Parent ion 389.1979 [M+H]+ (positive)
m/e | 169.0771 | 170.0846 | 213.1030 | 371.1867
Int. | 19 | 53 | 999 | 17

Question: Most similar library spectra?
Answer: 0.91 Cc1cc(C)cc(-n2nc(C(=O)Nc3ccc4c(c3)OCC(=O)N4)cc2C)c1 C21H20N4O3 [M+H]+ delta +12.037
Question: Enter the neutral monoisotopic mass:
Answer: 388.1899
Question: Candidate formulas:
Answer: C16H24N10S (0.0 ppm), C23H24N4O2 (+1.8 ppm), C12H26F2N6O6 (+6.3 ppm); 88 CHNOPSFCl formulas within 10 ppm
Question: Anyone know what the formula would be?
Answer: C23H24N4O2
Question: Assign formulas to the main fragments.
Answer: 213.1030 C13H13N2O+; 170.0846 C11H10N2+
Question: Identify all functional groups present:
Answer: amide, lactam, benzene ring, pyrazole
Question: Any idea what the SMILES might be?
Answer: c1(NC(=O)c2cc(C)n(-c3cc(C)cc(C)c3)n2)ccc2c(c1)C(=O)N(C)CC2
Question: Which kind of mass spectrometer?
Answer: Bruker timsTOF Pro 2
Question: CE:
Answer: 40 eV
Question: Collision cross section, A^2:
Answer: 211.8
